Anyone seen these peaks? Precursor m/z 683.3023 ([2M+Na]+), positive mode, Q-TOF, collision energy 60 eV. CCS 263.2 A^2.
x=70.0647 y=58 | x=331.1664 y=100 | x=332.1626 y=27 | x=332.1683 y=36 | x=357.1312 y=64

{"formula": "C18H22N2O4", "smiles": "C(c1ccc(OC)cc1)C1CCN(C(=O)c2cc(OC)no2)CC1"}
